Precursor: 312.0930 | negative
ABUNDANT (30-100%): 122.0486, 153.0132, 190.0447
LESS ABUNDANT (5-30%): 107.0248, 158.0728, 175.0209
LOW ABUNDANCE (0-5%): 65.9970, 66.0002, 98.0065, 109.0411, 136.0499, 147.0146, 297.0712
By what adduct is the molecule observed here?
[M-H]-
Elemental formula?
C15H15N5OS
Exercise: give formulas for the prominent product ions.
190.0447 C9H8N3S-; 158.0728 C9H8N3-; 153.0132 C6H5N2OS-
Precursor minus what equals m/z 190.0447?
C6H6N2O
Structural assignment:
Cc1cc(O)nc(CSc2nnc(-c3ccccc3)n2C)n1
Which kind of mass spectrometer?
Bruker timsTOF Pro 2
Energy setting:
40 eV
Collision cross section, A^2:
171.9
